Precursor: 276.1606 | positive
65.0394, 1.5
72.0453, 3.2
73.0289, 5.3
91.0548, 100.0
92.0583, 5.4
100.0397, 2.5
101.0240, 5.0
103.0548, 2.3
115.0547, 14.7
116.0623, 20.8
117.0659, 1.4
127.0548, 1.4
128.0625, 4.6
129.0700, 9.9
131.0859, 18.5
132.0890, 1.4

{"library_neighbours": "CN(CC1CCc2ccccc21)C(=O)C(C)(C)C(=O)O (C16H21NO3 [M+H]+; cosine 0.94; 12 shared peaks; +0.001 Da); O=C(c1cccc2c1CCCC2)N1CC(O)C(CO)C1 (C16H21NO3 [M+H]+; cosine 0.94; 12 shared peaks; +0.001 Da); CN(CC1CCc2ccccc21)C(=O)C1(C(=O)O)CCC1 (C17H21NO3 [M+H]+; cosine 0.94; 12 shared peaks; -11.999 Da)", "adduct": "[M+H]+", "formula": "C16H21NO3", "fragments": "131.0859 C10H11+; 129.0700 C10H9+; 116.0623 C9H8+; 115.0547 C9H7+; 91.0548 C7H7+", "groups": "ester; amide; benzene ring", "smiles": "c1cccc2c1CC(C)(NC(=O)CCC(=O)OCC)C2", "instrument": "Bruker timsTOF Pro 2", "collision_energy": "60 eV"}
